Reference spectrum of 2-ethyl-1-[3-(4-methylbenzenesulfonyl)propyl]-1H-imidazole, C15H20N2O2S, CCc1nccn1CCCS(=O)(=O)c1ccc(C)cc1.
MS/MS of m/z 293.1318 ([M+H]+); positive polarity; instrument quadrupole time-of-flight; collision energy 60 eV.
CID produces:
- Dominant, > 30 %: 91.055 [C7H7+]; 95.062 [C5H7N2+]; 109.077 [C6H9N2+]
- Intermediate, 5–30 %: 81.046 [C4H5N2+]; 123.092 [C7H11N2+]; 139.022 [C7H7OS+]
- Minor, ≤ 5 %: 77.040 [C6H5+]; 111.027 [C6H7S+]; 137.108 [C8H13N2+]
